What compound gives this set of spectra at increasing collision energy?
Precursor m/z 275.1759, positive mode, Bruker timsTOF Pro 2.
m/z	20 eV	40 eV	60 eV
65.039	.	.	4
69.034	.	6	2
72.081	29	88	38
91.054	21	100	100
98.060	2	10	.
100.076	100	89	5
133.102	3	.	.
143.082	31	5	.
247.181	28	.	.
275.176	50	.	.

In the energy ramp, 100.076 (C5H10NO+) starts as the base peak and 91.054 (C7H7+) ends as it.
1. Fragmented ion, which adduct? [M+H-NH3]+
2. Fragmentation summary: 247.181 C15H23N2O+; 143.082 C6H11N2O2+; 100.076 C5H10NO+; 91.054 C7H7+; 72.081 C4H10N+
3. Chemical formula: C16H25N3O2
4. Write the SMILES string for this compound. CC(CCc1ccccc1)NC(=O)NCC(C)(C)C(N)=O
